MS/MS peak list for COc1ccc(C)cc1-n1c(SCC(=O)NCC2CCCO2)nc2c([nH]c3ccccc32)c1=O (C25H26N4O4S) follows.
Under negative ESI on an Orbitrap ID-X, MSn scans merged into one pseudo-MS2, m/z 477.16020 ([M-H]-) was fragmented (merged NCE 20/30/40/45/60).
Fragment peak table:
57.97547|8 = CNS-, 148.02255|41, 187.03296|3, 272.08262|3 = C17H10N3O-, 276.05969|8 = C16H10N3S-, 304.05470|100 = C17H10N3OS-, 335.07305|9, 477.16046|7 = C25H25N4O4S-
